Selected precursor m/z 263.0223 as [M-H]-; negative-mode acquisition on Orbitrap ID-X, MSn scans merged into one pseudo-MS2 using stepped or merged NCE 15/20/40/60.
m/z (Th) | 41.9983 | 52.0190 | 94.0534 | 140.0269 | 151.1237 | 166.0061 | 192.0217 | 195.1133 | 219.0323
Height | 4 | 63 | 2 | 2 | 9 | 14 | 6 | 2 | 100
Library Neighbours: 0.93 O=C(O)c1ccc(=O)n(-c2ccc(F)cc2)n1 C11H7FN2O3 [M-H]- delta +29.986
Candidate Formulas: C10H11ClF2N2S (-1.4 ppm), C6H10ClN6O2P (+1.7 ppm), C10H13FO3S2 (+2.1 ppm), C12H9ClN2O3 (-2.2 ppm), C9H12O7S (-3.0 ppm); 19 CHNOPSFCl formulas within 5 ppm
Formula: C12H9ClN2O3
Fragments: 219.0323 C11H8ClN2O-; 41.9983 CNO-
Smiles: n1(-c2ccc(C)c(Cl)c2)nc(C(=O)O)ccc1=O
